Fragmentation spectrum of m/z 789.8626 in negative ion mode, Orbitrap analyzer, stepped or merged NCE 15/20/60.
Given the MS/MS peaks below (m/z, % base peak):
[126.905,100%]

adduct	[M-H]-
formula	C18H24I3N3O8
fragments	126.905 I-
diagnostic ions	126.905 = iodide
name	iopromide
smiles	COCC(=O)Nc1c(I)c(C(=O)NCC(O)CO)c(I)c(C(=O)N(C)CC(O)CO)c1I
